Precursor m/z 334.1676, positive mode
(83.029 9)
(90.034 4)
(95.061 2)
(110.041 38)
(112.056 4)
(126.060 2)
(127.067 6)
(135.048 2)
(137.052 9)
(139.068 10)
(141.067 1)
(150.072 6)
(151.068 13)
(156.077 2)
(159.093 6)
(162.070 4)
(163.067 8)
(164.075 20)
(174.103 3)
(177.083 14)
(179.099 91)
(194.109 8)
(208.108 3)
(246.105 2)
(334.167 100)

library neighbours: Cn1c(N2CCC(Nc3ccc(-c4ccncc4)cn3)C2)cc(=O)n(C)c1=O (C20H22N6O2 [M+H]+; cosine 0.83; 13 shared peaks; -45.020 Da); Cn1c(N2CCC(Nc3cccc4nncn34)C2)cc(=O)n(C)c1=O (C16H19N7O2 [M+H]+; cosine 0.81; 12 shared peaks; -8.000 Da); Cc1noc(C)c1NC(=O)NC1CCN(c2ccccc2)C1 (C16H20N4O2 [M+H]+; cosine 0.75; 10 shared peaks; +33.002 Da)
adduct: [M+H]+
candidate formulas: C16H20FN5O2 (+0.7 ppm), C15H27NO5S (-2.0 ppm), C13H24FN5O2S (-9.5 ppm); 34 CHNOPSFCl formulas within 10 ppm
formula: C16H20FN5O2
fragments: 179.099 C10H12FN2+, 164.075 C9H9FN2+, 110.041 C6H5FN+
smiles: Cc1cnc(NC2CCN(c3cc(=O)n(C)c(=O)n3C)C2)c(F)c1
instrument: Bruker timsTOF Pro 2
collision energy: 20/40/60 eV combined
ccs: 176.9
